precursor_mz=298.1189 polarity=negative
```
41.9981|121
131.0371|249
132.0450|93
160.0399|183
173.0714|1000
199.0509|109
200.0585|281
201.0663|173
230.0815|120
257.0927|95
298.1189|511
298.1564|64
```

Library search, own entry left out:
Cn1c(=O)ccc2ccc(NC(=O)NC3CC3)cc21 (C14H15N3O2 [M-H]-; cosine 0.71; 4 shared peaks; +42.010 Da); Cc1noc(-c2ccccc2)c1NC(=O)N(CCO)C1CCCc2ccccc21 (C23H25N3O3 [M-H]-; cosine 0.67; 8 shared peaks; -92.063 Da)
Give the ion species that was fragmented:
[M-H]-
Monoisotopic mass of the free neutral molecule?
299.1270
Which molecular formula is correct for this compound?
C16H17N3O3
Elemental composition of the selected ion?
C16H16N3O3-
Elucidated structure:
Cc1noc(-c2ccccc2)c1NC(=O)C1CCNC(=O)C1
MS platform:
Orbitrap ID-X
Energy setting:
NCE 20/30/60 merged
